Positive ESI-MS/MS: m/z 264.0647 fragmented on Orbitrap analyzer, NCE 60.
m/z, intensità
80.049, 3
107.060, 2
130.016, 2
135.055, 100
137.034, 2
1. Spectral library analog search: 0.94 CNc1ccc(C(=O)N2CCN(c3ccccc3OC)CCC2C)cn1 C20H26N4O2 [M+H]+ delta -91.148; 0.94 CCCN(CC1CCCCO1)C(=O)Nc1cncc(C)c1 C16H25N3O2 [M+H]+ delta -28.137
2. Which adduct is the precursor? [M+H]+
3. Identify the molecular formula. C11H10ClN5O
4. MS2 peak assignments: 135.055 C7H7N2O+
5. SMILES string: Cc1ccc(NC(=O)Nc2cncc(Cl)n2)cn1
